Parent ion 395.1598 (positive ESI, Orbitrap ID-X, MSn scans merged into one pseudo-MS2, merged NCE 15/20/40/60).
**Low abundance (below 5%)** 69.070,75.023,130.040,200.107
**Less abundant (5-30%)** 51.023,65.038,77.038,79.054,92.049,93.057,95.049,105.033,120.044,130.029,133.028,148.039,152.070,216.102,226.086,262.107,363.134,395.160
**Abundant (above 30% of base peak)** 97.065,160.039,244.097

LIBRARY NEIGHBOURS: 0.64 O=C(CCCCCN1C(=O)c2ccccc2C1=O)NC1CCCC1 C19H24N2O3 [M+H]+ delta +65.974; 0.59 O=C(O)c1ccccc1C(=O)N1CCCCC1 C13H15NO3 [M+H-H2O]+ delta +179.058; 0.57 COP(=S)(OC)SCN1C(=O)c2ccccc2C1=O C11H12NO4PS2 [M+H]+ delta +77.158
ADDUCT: [M+H]+
NEUTRAL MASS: 394.1529
CANDIDATE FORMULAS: C10H29Cl2N8O2P (-0.7 ppm), C22H22N2O5 (-0.9 ppm), C12H28F2N4O4S2 (+1.3 ppm), C14H24ClFN6O4 (-1.6 ppm), C14H30Cl2F2N4S (-2.8 ppm); 63 CHNOPSFCl formulas within 5 ppm
FORMULA: C22H22N2O5
SMILES: COC(=O)c1ccc(NC(=O)CCCCCN2C(=O)c3ccccc3C2=O)cc1
